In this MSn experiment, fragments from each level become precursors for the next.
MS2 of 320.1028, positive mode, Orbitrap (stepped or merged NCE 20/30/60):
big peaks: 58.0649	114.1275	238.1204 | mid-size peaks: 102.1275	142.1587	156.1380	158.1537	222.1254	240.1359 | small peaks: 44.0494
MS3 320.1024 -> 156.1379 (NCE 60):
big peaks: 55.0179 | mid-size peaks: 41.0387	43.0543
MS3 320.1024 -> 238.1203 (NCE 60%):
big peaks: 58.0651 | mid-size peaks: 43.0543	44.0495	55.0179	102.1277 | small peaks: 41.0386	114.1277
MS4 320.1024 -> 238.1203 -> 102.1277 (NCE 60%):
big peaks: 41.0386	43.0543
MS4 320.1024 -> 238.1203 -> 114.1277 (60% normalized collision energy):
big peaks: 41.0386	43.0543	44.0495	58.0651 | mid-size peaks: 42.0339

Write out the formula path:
C9H24NO7P2+ -(H6O6P2)-> C9H18NO+
C9H24NO7P2+ -(H3O3P)-> C9H21NO4P+ -(C3H5O4P)-> C6H16N+
C9H24NO7P2+ -(H3O3P)-> C9H21NO4P+ -(C2H5O4P)-> C7H16N+
Name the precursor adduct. [M+H]+
What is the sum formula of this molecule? C9H23NO7P2
Connectivity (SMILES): CCCCCN(C)CCC(O)(P(=O)(O)O)P(=O)(O)O
Name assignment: Ibandronic Acid
